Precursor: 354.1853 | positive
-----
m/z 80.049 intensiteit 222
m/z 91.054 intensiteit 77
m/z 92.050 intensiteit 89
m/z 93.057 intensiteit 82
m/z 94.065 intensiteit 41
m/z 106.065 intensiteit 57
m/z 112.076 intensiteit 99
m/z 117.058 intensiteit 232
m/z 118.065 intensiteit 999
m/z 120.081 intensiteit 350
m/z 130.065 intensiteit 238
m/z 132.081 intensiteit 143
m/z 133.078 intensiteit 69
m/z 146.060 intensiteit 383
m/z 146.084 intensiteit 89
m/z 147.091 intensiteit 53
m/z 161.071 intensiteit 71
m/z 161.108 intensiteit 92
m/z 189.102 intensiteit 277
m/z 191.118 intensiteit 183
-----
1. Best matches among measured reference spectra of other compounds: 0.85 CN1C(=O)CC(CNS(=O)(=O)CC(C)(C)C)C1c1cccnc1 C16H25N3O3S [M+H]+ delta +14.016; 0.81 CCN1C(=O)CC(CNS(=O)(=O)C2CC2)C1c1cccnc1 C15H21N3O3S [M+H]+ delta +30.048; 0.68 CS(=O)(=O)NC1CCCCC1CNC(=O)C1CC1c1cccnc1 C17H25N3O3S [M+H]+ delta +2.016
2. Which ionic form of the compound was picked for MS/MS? [M+H]+
3. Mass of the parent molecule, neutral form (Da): 353.1773
4. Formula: C17H27N3O3S
5. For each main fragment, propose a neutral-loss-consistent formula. 189.102 C11H13N2O+; 146.060 C9H8NO+; 130.065 C9H8N+; 120.081 C8H10N+; 118.065 C8H8N+
6. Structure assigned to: N-{[(2R,3S)-1-ethyl-5-oxo-2-(pyridin-3-yl)pyrrolidin-3-yl]methyl}-2,2-dimethylpropane-1-sulfonamide
7. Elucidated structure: CCN1C(=O)CC(CNS(=O)(=O)CC(C)(C)C)C1c1cccnc1
8. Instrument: Bruker timsTOF Pro 2
9. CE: 60 eV
10. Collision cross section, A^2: 188.8
